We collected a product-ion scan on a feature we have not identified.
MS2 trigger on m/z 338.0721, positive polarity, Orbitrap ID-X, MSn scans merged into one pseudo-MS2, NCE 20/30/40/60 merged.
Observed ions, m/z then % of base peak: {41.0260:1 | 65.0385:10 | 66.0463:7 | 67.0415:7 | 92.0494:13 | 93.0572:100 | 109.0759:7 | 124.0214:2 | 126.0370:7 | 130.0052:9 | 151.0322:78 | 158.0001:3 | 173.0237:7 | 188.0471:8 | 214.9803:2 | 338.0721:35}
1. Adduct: [M+H]+
2. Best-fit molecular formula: C15H16ClN3O2S
3. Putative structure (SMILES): C(=S)(NCc1cccnc1)Nc1cc(OC)c(Cl)cc1OC
4. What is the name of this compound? 1-(4-chloro-2,5-dimethoxyphenyl)-3-(pyridin-3-ylmethyl)thiourea
